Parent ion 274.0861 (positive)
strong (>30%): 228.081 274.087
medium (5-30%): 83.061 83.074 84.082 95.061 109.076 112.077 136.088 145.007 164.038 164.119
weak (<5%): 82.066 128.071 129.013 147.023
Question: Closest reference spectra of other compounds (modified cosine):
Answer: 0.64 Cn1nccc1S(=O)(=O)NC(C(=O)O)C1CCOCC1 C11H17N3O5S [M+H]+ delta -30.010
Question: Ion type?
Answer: [M+H]+
Question: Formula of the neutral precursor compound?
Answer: C10H15N3O4S
Question: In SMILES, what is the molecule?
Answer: C1(C(=O)O)(N(CC)S(=O)(=O)c2cnn(C)c2)CC1
Question: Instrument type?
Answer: Bruker timsTOF Pro 2
Question: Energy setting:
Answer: 20 eV
Question: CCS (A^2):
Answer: 159.3
